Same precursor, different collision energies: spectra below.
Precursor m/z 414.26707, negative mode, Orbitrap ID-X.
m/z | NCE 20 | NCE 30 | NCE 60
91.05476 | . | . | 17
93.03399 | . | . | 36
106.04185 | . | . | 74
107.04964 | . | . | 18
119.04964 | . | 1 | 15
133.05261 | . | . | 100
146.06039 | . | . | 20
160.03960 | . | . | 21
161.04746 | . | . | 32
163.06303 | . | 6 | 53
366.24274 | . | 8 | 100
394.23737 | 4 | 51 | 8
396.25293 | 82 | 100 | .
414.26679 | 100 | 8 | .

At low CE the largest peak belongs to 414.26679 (C25H36NO4-); by high CE, 133.05261 (C8H7NO-) is largest.
{"adduct": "[M-H]-", "fragments": "396.25293 C25H34NO3-, 366.24274 C24H32NO2-, 163.06303 C9H9NO2-, 146.06039 C9H8NO-, 133.05261 C8H7NO-, 119.04964 C8H7O-, 107.04964 C7H7O-, 106.04185 C7H6O-", "formula": "C25H37NO4", "smiles": "OCc1cc(C(O)CNCCCCCCOCCCCc2ccccc2)ccc1O", "name": "salmeterol"}
